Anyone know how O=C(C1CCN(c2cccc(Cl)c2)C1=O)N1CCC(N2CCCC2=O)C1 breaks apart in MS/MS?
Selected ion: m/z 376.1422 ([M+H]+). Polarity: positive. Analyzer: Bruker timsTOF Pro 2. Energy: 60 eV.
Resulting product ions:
70.065:7[C4H8N+] 80.052:9 86.060:7[C4H8NO+] 98.097:6[C6H12N+] 110.060:12[C6H8NO+] 111.002:8 126.092:62[C7H12NO+] 127.087:10[C6H11N2O+] 130.066:43[C9H8N+] 131.074:27[C9H9N+] 137.108:8[C8H13N2+] 138.011:63[C7H5ClN+] 138.093:33[C8H12NO+] 154.005:15[C7H5ClNO+] 155.118:94[C8H15N2O+] 158.062:6[C10H8NO+] 166.042:26[C9H9ClN+] 187.063:7 194.038:34[C10H9ClNO+] 222.032:100[C11H9ClNO2+]
Collision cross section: 251.7
